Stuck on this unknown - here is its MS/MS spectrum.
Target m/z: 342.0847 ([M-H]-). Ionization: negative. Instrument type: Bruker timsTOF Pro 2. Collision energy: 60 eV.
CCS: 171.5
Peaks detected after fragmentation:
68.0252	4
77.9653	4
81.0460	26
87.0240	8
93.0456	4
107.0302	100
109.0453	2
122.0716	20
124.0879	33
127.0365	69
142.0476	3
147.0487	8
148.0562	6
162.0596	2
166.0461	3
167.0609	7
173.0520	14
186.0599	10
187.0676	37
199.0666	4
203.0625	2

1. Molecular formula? C13H15F2N5O2S
2. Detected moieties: secondary amine, sulfonamide, benzene ring, pyrrolidine, aryl fluoride
3. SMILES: Cc1cc(F)c(S(=O)(=O)NC2CNCC2n2ccnn2)cc1F
